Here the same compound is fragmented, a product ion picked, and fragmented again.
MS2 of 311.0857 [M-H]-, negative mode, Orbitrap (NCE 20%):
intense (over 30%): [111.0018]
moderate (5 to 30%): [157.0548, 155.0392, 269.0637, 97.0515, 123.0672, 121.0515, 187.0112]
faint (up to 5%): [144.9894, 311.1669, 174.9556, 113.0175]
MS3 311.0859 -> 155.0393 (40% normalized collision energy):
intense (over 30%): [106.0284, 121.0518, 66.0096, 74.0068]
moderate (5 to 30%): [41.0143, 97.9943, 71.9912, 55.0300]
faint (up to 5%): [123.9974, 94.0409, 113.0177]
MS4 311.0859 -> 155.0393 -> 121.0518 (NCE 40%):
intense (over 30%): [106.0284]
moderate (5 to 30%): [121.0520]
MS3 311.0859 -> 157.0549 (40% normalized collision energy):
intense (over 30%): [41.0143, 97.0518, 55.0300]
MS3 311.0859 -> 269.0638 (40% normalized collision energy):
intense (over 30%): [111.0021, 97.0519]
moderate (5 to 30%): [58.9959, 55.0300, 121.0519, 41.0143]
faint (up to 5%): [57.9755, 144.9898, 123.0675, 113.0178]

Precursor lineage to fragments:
C10H15N8S2- -(C5H8N4S)-> C5H7N4S- -(H2S)-> C5H5N4-
C10H15N8S2- -(C5H6N4S)-> C5H9N4S-
C10H15N8S2- -(CH2N2)-> C9H13N6S2-
1. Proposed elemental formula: C10H16N8S2
2. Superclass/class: Thiazoles
3. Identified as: Tiotidine
4. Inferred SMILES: CN=C(NC#N)NCCSCc1csc(N=C(N)N)n1
